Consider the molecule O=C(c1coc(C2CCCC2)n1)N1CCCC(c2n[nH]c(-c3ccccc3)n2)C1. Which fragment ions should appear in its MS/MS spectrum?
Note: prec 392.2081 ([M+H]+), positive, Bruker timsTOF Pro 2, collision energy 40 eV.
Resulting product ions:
strong (over 30%)	164.072 [C9H10NO2+], 255.125 [C14H15N4O+], 212.119 [C13H14N3+], 392.208 [C22H26N5O2+]
medium (5 to 30%)	136.076 [C8H10NO+], 227.130 [C13H15N4+], 81.070, 238.098 [C14H12N3O+], 269.140, 200.119 [C12H14N3+]
weak (up to 5%)	198.103 [C12H12N3+], 96.009 [C4H2NO2+]
Ion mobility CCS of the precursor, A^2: 199.4
